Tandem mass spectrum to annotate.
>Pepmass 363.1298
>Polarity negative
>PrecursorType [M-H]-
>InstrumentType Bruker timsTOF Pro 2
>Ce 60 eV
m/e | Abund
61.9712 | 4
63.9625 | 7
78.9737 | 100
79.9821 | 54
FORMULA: C17H21FN4O2S
GROUPS: sulfonamide; benzene ring; piperidine; pyrimidine; aryl fluoride
SMILES: Cc1cnc(N2CCC(CS(N)(=O)=O)CC2)nc1-c1ccccc1F
